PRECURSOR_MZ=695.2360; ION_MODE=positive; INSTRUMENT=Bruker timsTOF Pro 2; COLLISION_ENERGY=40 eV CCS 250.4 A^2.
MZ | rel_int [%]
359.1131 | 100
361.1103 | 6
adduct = [2M+Na]+
formula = C13H19F3N4OS
